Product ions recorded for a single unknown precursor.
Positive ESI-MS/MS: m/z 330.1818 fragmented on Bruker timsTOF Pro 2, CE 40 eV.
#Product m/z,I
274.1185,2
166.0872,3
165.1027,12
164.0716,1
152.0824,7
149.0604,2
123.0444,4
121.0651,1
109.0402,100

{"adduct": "[M+H]+", "precursor_ion": "C18H24N3O3+", "fragments": "165.1027 C9H13N2O+; 152.0824 C7H10N3O+; 123.0444 C7H7O2+; 109.0402 C5H5N2O+", "formula": "C18H23N3O3", "rdbe": "9", "smiles": "CCC(C)n1ncc(C(=O)N2CCOc3cc(O)ccc3C2)c1C"}
